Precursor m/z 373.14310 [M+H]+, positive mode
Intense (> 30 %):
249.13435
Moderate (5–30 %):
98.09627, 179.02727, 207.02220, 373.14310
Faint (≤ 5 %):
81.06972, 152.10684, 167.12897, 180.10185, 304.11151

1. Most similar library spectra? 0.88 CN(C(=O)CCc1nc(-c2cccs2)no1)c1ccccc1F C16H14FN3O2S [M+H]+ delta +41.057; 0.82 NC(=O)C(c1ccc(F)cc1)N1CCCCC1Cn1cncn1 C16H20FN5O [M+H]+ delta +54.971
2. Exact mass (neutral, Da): 372.1368
3. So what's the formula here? C17H20N6O2S
4. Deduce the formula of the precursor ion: C17H21N6O2S+
5. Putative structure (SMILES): O=C(CCc1nc(-c2cccs2)no1)N1CCC(Cn2ccnn2)CC1
6. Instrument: Orbitrap ID-X
7. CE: 20% (normalized)
